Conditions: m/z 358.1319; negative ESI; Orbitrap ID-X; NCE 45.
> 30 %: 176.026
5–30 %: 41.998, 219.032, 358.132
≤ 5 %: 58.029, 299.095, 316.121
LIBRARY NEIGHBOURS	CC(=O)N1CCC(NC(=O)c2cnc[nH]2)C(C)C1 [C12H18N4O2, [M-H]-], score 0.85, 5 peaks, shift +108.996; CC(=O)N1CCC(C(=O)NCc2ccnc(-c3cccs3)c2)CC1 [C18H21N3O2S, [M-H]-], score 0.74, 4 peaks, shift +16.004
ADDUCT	[M-H]-
NEUTRAL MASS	359.1401
CANDIDATE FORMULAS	C17H26FNO2S2 (+0.8 ppm), C19H22ClN3O2 (-2.4 ppm), C11H24Cl2FN7O (-3.2 ppm); 33 CHNOPSFCl formulas within 5 ppm
FORMULA	C19H22ClN3O2
SMILES	c1(C(=O)NC2CCC(NC(C)=O)CC2)cc(-c2ccc(Cl)cc2)c[nH]1
NAME	4-(4-chlorophenyl)-N-(4-acetamidocyclohexyl)-1H-pyrrole-2-carboxamide
